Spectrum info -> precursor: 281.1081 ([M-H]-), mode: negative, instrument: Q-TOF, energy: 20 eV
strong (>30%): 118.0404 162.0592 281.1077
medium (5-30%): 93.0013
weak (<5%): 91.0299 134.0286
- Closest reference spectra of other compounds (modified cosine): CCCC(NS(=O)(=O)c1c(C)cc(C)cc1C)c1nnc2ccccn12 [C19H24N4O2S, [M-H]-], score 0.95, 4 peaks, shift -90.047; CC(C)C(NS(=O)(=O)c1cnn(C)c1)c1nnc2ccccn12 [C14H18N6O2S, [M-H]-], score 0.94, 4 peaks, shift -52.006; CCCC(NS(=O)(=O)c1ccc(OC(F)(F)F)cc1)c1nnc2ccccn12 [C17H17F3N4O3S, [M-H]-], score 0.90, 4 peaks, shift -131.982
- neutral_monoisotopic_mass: 282.1150
- Molecular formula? C12H18N4O2S
- Peak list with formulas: 162.0592 C6H12NO2S-, 118.0404 C6H4N3-, 93.0013 C2H5O2S-
- Identify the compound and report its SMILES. CCS(=O)(=O)NC(c1nnc2ccccn12)C(C)C
- Name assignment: N-(2-methyl-1-{[1,2,4]triazolo[4,3-a]pyridin-3-yl}propyl)ethane-1-sulfonamide
